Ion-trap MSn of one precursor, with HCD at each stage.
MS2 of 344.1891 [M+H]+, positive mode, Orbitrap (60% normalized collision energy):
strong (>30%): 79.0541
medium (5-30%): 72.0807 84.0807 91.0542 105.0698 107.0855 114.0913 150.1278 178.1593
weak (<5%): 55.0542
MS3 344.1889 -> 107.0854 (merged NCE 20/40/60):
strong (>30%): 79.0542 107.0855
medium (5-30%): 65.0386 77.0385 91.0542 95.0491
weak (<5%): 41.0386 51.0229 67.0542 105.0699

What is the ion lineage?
C17H30NO4S+ -(C9H19NO4S)-> C8H11+
{"formula": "C17H29NO4S", "smiles": "CC(C)S(=O)(=O)CC(=O)N1CC(C)(C)OC2(CC3CCC2C3)C1"}
